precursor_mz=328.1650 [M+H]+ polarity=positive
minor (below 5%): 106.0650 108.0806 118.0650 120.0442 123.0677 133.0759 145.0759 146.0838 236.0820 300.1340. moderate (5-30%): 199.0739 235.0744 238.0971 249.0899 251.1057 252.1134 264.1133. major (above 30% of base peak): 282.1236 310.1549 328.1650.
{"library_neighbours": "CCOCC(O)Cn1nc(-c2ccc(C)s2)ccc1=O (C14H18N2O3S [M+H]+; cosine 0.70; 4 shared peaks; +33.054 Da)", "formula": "C18H21N3O3", "smiles": "CCOc1ccccc1NC(=O)c1cc(C2CCOCC2)ncn1", "instrument": "Orbitrap ID-X", "collision_energy": "NCE 20/30/60 merged"}
